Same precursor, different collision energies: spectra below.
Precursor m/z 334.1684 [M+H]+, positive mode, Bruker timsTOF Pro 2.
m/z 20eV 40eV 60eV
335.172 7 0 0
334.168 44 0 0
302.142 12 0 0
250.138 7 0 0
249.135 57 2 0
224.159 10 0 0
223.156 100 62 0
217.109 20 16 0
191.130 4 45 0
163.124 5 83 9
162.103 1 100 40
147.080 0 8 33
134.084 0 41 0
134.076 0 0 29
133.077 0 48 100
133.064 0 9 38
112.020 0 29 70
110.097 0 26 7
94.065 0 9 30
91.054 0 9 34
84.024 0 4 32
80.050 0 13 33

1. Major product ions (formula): 302.142 C15H17FN5O+; 249.135 C12H17N4O2+; 217.109 C11H13N4O+; 112.020 C5H3FNO+; 110.097 C7H12N+; 94.065 C6H8N+; 91.054 C7H7+; 84.024 C4H3FN+
2. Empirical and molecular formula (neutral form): C16H20FN5O2
3. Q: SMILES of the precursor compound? COCc1n[nH]c(C2CN(C(=O)c3cc(F)c[nH]3)CC2C2CC2)n1
